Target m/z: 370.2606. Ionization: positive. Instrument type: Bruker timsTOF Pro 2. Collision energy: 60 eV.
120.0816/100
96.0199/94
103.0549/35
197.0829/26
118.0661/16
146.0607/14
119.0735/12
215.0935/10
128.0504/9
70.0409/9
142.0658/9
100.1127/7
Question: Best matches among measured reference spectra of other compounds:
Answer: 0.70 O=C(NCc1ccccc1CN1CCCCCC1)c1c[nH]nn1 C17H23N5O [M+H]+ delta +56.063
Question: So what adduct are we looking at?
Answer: [M+H]+
Question: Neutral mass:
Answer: 369.2529
Question: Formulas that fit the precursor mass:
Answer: C13H33ClFN9 (+0.5 ppm), C21H31N5O (+1.3 ppm), C20H35NO5 (+4.9 ppm); 19 CHNOPSFCl formulas within 10 ppm
Question: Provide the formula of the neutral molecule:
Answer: C21H31N5O
Question: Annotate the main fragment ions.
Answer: 215.0935 C11H11N4O+; 197.0829 C11H9N4+; 146.0607 C9H8NO+; 120.0816 C8H10N+; 119.0735 C8H9N+; 118.0661 C8H8N+; 103.0549 C8H7+; 96.0199 C3H2N3O+
Question: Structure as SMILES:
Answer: CC1CCN(C(CNC(=O)c2ncn(C(C)(C)C)n2)c2ccccc2)CC1
